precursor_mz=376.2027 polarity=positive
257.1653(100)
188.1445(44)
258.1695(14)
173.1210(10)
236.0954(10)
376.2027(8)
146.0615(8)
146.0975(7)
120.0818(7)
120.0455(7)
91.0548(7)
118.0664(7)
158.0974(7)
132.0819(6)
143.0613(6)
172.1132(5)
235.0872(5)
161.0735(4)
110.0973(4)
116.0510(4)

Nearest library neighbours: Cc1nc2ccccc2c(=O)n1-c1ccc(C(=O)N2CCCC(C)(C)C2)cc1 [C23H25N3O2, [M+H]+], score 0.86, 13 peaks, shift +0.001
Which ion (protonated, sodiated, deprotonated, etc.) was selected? [M+H]+
Uncharged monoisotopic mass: 375.1947
Molecular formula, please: C23H25N3O2
Structure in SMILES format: Cc1nc2ccccc2c(=O)n1-c1ccc(C(=O)N2CCCC(C)CC2)cc1
Instrument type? Bruker timsTOF Pro 2
Energy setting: 60 eV
Collision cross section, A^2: 202.8
